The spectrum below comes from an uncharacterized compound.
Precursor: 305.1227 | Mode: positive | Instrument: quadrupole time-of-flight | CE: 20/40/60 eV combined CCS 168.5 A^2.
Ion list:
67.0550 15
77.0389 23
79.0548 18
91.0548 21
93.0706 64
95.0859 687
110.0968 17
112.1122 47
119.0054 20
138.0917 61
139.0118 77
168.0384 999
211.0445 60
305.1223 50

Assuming [M+H]+, what neutral mass results? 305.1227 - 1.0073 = 304.1154 Da.
formula_candidates=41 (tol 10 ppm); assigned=C12H15F3N4O2; error=+2.3 ppm; rdbe=6
Annotated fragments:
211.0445 C5H6F3N4O2+, loss of C7H10
168.0384 C4H5F3N3O+, loss of C8H11NO
139.0118 C3H2F3N2O+, loss of C9H14N2O
138.0917 C8H12NO+, loss of C4H4F3N3O
112.1122 C7H14N+, loss of C5H2F3N3O2
95.0859 C7H11+, loss of C5H5F3N4O2
Parts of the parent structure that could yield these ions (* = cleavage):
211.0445 *NC(=O)NCc1nc(C(F)(F)F)no1
168.0384 *NCc1nc(C(F)(F)F)no1
139.0118 *c1nc(C(F)(F)F)no1
138.0917 *C(=O)NC1CCC=CCC1
Our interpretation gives 1-(cyclohept-4-en-1-yl)-3-{[3-(trifluoromethyl)-1,2,4-oxadiazol-5-yl]methyl}urea (C12H15F3N4O2): O=C(NCc1nc(C(F)(F)F)no1)NC1CCC=CCC1
